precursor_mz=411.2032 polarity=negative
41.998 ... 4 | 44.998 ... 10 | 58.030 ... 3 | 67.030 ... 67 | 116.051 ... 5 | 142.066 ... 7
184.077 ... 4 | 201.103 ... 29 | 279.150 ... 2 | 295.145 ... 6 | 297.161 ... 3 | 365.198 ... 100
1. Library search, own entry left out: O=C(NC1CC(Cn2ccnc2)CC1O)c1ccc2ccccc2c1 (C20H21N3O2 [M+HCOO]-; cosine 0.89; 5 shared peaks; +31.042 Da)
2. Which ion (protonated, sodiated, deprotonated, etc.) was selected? [M+HCOO]-
3. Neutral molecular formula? C21H26N4O2
4. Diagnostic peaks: 41.998 = cyanate
5. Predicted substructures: amide, alcohol, benzene ring, indole, imidazole
6. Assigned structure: O=C(CCCc1c[nH]c2ccccc12)NC1CC(Cn2ccnc2)CC1O
7. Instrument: Orbitrap ID-X, MSn scans merged into one pseudo-MS2
8. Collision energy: stepped or merged NCE 15/20/40/60
